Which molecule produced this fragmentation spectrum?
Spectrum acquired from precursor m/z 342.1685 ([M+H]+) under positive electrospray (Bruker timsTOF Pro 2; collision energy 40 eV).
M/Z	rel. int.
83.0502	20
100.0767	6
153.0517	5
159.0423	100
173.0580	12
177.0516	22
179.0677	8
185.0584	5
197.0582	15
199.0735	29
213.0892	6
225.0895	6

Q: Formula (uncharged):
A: C18H22F3NO2
Q: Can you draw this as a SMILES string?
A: c1(C(NC(=O)C2CC2C)C2CCOCC2)cccc(C(F)(F)F)c1
Q: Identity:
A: 2-methyl-N-[(oxan-4-yl)[3-(trifluoromethyl)phenyl]methyl]cyclopropane-1-carboxamide
